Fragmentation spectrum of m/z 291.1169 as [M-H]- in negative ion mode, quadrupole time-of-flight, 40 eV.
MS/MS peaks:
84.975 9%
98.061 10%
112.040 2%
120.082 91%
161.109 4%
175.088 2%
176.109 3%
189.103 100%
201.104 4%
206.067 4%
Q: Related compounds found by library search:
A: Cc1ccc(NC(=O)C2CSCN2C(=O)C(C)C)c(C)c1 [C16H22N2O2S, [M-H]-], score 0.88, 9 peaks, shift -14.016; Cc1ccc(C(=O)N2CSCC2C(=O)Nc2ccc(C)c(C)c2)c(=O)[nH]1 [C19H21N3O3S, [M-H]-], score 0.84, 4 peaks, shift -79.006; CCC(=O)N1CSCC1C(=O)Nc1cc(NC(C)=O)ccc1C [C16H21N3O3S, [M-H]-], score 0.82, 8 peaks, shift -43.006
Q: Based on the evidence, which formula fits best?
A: C15H20N2O2S
Q: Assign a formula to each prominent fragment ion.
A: 206.067 C11H12NOS-; 201.104 C12H13N2O-; 189.103 C11H13N2O-; 176.109 C11H14NO-; 161.109 C10H13N2-; 120.082 C8H10N-; 98.061 C5H8NO-; 84.975 C3HOS-
Q: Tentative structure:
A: CCC(=O)N1CSCC1C(=O)Nc1ccc(C)cc1C
